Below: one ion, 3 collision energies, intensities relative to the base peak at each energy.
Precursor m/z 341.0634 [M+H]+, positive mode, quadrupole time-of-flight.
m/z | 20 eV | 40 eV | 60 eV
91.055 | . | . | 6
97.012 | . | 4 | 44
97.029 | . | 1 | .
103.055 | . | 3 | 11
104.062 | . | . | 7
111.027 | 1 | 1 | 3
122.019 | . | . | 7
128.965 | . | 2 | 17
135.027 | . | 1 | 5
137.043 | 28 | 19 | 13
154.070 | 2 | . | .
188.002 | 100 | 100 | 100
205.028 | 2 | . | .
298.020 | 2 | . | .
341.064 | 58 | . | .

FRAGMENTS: 188.002 C6H6NO4S+, 137.043 C8H9S+, 128.965 C4HO3S+, 97.012 C5H5S+
FORMULA: C14H16N2O4S2
NAME: 5-methyl-4-{4-methyl-4H,5H,6H,7H-thieno[3,2-c]pyridine-5-carbonyl}furan-2-sulfonamide
SMILES: Cc1oc(S(N)(=O)=O)cc1C(=O)N1CCc2sccc2C1C
